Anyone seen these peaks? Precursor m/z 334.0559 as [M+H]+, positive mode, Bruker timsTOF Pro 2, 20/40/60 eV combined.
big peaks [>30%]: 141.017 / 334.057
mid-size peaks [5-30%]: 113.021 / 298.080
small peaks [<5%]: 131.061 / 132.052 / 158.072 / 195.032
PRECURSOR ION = C16H11ClF2N3O+
FORMULA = C16H10ClF2N3O
GROUPS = amide, benzene ring, pyrazole, aryl fluoride, aryl chloride
SMILES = O=C(Nc1ccc(Cl)cc1-n1cccn1)c1cc(F)cc(F)c1
NAME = N-[4-chloro-2-(1H-pyrazol-1-yl)phenyl]-3,5-difluorobenzamide
